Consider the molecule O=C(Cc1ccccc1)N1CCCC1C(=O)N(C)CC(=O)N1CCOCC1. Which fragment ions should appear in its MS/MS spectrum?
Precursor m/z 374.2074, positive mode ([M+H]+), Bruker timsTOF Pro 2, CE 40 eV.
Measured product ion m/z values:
strong (>30%): 70.065
medium (5-30%): 91.055 188.108 216.102
CCS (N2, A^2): 187.1
